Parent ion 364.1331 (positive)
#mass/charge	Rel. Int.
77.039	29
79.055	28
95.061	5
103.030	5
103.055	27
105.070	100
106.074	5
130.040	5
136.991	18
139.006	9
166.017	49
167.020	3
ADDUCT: [M+H]+
FORMULA: C20H18ClN5
FRAGMENTS: 166.017 C7H5ClN3+; 105.070 C8H9+; 77.039 C6H5+
SMILES: N#Cc1ccnc(N2CCc3c(ncn3CCc3ccccc3)C2)c1Cl
INSTRUMENT: Bruker timsTOF Pro 2
COLLISION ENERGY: 60 eV
CCS: 186.9
